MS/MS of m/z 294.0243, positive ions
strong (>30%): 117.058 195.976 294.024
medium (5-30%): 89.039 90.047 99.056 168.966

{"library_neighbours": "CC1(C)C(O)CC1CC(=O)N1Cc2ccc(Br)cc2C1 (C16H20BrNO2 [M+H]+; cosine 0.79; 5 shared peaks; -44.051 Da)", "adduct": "[M+H-H2O]+", "formula": "C12H14BrN3O2", "fragments": "195.976 C8H7BrN+; 117.058 C8H7N+; 90.047 C7H6+", "smiles": "CCc1nnc(CNc2cc(Br)ccc2CO)o1", "name": "(4-bromo-2-{[(5-ethyl-1,3,4-oxadiazol-2-yl)methyl]amino}phenyl)methanol", "instrument": "Bruker timsTOF Pro 2", "collision_energy": "20/40/60 eV combined", "ccs": "155.9"}
